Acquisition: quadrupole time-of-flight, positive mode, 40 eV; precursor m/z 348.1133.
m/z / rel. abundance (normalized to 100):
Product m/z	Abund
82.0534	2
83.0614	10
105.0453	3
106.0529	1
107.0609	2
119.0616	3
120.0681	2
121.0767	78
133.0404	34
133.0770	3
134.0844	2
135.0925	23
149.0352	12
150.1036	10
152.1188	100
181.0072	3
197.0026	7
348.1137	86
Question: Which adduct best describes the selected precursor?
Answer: [M+H]+
Question: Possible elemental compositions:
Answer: C15H17N5O3S (+2.3 ppm), C20H14FN3O2 (-2.8 ppm), C13H14FN9S (-4.8 ppm); 81 CHNOPSFCl formulas within 10 ppm
Question: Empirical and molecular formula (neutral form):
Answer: C15H17N5O3S
Question: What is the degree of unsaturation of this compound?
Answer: 10
Question: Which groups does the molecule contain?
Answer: sulfonamide; benzene ring; imidazole
Question: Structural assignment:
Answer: C1c2nccn2CCC1CNS(=O)(=O)c1ccc2[nH]c(=O)[nH]c2c1
Question: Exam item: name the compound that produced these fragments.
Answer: N-({5H,6H,7H,8H-imidazo[1,2-a]pyridin-7-yl}methyl)-2-oxo-2,3-dihydro-1H-1,3-benzodiazole-5-sulfonamide
